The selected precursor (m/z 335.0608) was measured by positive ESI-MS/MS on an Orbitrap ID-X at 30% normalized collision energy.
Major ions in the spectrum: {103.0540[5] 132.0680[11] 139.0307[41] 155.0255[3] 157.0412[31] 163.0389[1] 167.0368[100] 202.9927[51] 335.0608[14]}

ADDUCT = [M+H]+
NEUTRAL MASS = 334.0543
FORMULA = C16H15ClN2O2S
FRAGMENTS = 202.9927 C8H8ClO2S+; 139.0307 C8H8Cl+; 132.0680 C8H8N2+
SMILES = Cc1cc(S(=O)(=O)n2c(C)nc3ccccc32)c(C)cc1Cl
NAME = 1-(4-chloro-2,5-dimethylbenzenesulfonyl)-2-methyl-1H-1,3-benzodiazole
